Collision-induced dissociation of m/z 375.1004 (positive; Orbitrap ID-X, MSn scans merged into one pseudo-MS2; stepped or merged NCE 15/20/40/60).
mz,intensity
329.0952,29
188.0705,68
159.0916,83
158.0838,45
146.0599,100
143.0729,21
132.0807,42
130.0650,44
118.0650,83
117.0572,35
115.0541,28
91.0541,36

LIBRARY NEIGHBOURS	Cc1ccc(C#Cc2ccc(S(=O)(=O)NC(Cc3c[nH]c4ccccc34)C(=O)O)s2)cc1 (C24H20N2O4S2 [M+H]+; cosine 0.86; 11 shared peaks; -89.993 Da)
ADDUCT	[M+H]+
NEUTRAL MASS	374.0936
CANDIDATE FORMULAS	C16H20FO7P (+0.1 ppm), C21H14F4O2 (+0.4 ppm), C18H18N2O5S (-1.4 ppm), C17H16FN4O3P (-3.4 ppm), C12H23ClN2O7S (+4.5 ppm); 75 CHNOPSFCl formulas within 5 ppm
FORMULA	C18H18N2O5S
DIAGNOSTIC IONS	159.0916 = tryptophan immonium, 130.0650 = indolylmethyl (quinolinium)
SMILES	COc1ccc(S(=O)(=O)NC(Cc2c[nH]c3ccccc23)C(=O)O)cc1
